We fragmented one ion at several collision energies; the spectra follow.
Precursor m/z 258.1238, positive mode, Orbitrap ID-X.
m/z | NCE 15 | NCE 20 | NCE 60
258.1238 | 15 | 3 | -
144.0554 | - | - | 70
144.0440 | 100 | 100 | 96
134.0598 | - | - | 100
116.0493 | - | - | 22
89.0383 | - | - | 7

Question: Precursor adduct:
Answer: [M+H]+
Question: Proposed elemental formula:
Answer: C14H15N3O2
Question: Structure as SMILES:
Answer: NC(=O)C1CCN(C(=O)c2ccc3[nH]ccc3c2)C1
